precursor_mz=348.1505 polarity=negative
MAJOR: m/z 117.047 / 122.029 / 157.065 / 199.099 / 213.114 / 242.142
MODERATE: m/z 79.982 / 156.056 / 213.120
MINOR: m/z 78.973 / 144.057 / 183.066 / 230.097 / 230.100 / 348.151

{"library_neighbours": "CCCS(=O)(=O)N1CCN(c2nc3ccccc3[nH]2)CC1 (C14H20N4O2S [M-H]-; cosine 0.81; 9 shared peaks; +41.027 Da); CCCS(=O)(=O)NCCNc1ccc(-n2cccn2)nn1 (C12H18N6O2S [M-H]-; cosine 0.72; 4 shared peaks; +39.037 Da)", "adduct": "[M-H]-", "formula": "C16H23N5O2S", "groups": "tertiary amine, sulfonamide, benzene ring, piperazine, pyrimidine", "smiles": "CCCS(=O)(=O)N1CCN(Cc2nc(N)c3ccccc3n2)CC1", "name": "2-{[4-(propane-1-sulfonyl)piperazin-1-yl]methyl}quinazolin-4-amine", "instrument": "Bruker timsTOF Pro 2", "collision_energy": "40 eV", "ccs": "174.9"}
